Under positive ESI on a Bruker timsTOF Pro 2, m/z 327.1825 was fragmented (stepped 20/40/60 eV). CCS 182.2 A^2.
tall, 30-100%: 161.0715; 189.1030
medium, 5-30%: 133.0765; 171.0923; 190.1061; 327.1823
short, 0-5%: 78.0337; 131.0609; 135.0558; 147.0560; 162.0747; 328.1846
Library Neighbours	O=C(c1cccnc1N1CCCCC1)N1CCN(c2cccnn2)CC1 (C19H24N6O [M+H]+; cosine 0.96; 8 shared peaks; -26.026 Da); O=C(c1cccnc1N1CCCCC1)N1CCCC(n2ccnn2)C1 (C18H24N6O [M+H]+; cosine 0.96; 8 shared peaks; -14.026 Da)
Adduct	[M+H]+
Candidate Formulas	C15H23FN4O3 (-0.6 ppm), C10H24ClFN8O (+2.0 ppm), C18H22N4O2 (+2.9 ppm), C14H27FO7 (+3.5 ppm), C18H30OS2 (+4.3 ppm); 32 CHNOPSFCl formulas within 10 ppm
Formula	C18H22N4O2
Smiles	COc1ncc(C)cc1NC(=O)c1cccnc1N1CCCCC1
